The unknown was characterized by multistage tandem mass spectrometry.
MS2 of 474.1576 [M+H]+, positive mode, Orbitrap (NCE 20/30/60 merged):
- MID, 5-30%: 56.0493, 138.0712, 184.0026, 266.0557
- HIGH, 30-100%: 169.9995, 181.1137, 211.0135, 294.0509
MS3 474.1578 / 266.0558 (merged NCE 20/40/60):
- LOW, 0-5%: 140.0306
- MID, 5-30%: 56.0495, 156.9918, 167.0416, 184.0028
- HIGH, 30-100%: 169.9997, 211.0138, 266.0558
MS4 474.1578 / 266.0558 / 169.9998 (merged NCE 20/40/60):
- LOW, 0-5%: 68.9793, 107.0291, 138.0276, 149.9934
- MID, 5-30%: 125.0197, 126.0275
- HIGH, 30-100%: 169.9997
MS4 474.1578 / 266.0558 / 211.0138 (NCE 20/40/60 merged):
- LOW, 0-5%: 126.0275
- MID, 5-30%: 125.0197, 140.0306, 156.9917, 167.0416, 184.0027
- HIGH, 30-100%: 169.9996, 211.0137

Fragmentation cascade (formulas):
C23H23F3N5OS+, minus C11H13FN2O gives C12H10F2N3S+, minus C3H5N gives C9H5F2N2S+
- Determine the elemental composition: C23H22F3N5OS
- Give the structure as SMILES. CCc1nc2sc(C(c3ccc(F)c(F)c3)N3CCN(c4ccc(F)cc4)CC3)c(O)n2n1
